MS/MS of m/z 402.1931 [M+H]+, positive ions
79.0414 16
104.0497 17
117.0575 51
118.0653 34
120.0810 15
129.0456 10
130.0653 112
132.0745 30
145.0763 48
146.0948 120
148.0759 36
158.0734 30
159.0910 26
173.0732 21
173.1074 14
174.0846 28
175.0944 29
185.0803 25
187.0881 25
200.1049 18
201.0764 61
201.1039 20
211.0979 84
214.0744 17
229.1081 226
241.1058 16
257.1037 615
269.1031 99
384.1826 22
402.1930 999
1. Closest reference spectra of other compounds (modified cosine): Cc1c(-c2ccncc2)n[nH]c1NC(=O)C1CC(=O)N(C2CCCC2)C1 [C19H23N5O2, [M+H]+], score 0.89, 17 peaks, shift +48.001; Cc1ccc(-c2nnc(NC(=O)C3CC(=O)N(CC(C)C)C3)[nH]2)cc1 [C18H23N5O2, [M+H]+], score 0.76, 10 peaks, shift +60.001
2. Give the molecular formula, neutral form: C23H23N5O2
3. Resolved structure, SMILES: Cc1c(-c2ccncc2)n[nH]c1NC(=O)C1CC(=O)N(c2ccc3c(c2)CCC3)C1
4. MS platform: Bruker timsTOF Pro 2
5. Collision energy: stepped 20/40/60 eV
6. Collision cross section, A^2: 211.2
